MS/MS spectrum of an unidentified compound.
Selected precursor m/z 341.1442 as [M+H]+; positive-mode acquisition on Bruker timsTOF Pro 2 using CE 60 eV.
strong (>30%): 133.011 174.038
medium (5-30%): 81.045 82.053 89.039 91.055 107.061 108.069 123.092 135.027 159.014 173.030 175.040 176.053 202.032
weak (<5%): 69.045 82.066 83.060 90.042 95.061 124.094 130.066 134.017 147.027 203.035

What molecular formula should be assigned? C18H20N4OS. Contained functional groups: amide; benzene ring; imidazole; thiazole. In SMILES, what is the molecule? Cc1nc(-c2ccc(C(=O)NC(c3ncc[nH]3)C(C)C)cc2)cs1.
